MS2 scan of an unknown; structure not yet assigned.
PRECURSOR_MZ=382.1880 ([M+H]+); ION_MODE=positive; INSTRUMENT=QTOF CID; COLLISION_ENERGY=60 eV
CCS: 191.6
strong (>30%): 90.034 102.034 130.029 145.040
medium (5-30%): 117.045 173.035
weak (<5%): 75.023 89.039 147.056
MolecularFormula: C20H23N5O3. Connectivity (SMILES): Cc1noc(C2CCN(C(=O)c3nn(CC(C)C)c(=O)c4ccccc34)C2)n1.
